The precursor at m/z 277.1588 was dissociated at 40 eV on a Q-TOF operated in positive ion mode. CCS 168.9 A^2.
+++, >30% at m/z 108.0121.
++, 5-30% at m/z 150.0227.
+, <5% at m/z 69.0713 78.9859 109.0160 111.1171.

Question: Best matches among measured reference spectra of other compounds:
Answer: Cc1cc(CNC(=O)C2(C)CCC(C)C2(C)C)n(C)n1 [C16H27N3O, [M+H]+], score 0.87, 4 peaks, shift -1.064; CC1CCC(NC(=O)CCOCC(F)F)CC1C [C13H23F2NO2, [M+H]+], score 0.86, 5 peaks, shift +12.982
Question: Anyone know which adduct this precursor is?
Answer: [M+H]+
Question: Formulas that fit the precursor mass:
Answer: C20H20O (+0.4 ppm), C12H24N2O3S (+2.8 ppm), C15H20F4 (+5.1 ppm), C14H25ClO3 (+8.3 ppm), C13H25O4P (+9.0 ppm); 13 CHNOPSFCl formulas within 10 ppm
Question: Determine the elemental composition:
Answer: C12H24N2O3S
Question: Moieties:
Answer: amide; sulfonamide; long alkyl chain
Question: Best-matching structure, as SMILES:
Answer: CS(=O)(=O)NCCC(=O)NC1CCCCCCC1
